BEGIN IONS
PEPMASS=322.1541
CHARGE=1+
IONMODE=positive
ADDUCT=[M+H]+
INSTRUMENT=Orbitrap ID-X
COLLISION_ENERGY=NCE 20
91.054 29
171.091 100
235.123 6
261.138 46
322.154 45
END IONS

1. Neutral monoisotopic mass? 321.1477
2. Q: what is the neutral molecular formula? C19H19N3O2
3. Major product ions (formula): 171.091 C11H11N2+; 91.054 C7H7+
4. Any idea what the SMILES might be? CC(NC(=O)OCc1ccccc1)c1ncc(-c2ccccc2)[nH]1
